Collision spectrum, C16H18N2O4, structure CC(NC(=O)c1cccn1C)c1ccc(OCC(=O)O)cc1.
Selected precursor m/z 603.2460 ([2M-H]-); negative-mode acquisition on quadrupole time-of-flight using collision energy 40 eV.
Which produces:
119.0503	60	C8H7O-
123.0567	19	C6H7N2O-
133.0667	3	C9H9O-
227.1195	2	C14H15N2O-
243.1143	21	C14H15N2O2-
301.1191	100	C16H17N2O4-
